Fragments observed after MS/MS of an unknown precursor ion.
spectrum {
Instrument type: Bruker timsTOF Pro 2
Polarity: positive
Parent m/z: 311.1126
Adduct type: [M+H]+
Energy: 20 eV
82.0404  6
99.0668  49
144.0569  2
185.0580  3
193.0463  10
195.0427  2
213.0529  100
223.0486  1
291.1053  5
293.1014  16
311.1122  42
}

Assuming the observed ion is [M+H]+, M is 311.1126 - 1.0073 = 310.1053 Da.
Elemental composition C14H13F3N4O (+3.8 ppm, RDBE 9), picked from 47 formulas within 10 ppm.
Top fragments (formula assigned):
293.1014 C14H12F3N4+, loss of water (H2O)
291.1053 C14H13F2N4O+, loss of hydrogen fluoride (FH)
213.0529 C11H8F3O+, loss of C3H6N4
193.0463 C11H7F2O+, loss of C3H7FN4
99.0668 C3H7N4+, loss of C11H7F3O
82.0404 C3H4N3+, loss of C11H10F3NO
ID: [nH]1cnnc1CNC(=O)C1CC1c1cccc(C(F)(F)F)c1  FORMULA: C14H13F3N4O
